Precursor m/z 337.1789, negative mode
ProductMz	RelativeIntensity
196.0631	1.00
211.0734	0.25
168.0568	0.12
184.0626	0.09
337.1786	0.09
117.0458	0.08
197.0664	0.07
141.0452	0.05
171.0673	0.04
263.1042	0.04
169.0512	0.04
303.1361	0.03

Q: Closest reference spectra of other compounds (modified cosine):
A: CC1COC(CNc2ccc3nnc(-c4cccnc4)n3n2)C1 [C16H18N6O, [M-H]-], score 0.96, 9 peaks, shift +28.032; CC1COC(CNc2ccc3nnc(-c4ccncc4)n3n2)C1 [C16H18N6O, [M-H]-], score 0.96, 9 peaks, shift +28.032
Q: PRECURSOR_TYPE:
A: [M-H]-
Q: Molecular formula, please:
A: C18H22N6O
Q: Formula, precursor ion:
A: C18H21N6O-
Q: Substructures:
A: pyridine
Q: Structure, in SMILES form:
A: C(Nc1ccc2nnc(-c3ccncc3)n2n1)C1CCCC(C)(C)O1
Q: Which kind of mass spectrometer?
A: Bruker timsTOF Pro 2
Q: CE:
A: 40 eV
Q: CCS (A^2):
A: 186.5
